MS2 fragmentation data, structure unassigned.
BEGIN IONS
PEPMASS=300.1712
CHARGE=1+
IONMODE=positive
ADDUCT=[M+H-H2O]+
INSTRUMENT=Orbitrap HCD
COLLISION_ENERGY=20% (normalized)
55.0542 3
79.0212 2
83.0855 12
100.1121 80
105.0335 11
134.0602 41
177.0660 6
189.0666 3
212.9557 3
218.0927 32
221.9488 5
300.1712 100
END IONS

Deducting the [M+H-H2O]+ adduct from the precursor gives 300.1712 + 17.0033 = 317.1745 Da.
We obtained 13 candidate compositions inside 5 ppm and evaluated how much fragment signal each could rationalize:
C17H23N3O3 +1.7 ppm, 93%
C14H24FN3O4 -1.9 ppm, 74%
C15H28NO4P -3.5 ppm, 74%
C11H24N7O2P +5.0 ppm, 74%
On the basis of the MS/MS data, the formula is C17H23N3O3 (+1.7 ppm; 8 rings and double bonds).
Product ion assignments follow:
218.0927 C11H12N3O2+, loss of C6H10
189.0666 C10H9N2O2+, loss of C7H13N
100.1121 C6H14N+, loss of C11H8N2O2
83.0855 C6H11+, loss of C11H11N3O2
Fragment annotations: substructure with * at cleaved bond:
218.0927 *NC(=O)Nc1c(C)noc1-c1ccccc1
189.0666 *C(=O)Nc1c(*)noc1-c1ccccc1
100.1121 *NC(C)(C)C(*)(C)C
83.0855 *C(C)(C)C(*)(C)C
Which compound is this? 3-(3-hydroxy-2,3-dimethylbutan-2-yl)-1-(3-methyl-5-phenyl-1,2-oxazol-4-yl)urea, C17H23N3O3, SMILES Cc1noc(-c2ccccc2)c1NC(=O)NC(C)(C)C(C)(C)O.
